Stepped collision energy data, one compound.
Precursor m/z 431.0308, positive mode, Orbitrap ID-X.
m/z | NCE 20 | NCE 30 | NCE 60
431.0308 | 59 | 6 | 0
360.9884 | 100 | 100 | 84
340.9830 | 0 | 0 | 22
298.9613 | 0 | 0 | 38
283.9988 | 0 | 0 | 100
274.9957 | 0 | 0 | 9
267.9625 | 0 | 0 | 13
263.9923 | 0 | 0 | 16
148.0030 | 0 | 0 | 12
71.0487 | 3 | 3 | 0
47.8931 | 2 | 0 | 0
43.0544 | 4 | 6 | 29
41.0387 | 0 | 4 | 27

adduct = [M+H]+
fragments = 360.9884 C13H9Cl2F2N4S+, 340.9830 C13H8Cl2FN4S+, 43.0544 C3H7+, 41.0387 C3H5+
formula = C17H14Cl2F2N4OS
class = Organoheterocyclic compounds > Azoles > Pyrazoles
smiles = CC(C)C(=O)Nc1ncc(-c2cc(C(F)F)nn2-c2c(Cl)cccc2Cl)s1
name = BMS-5
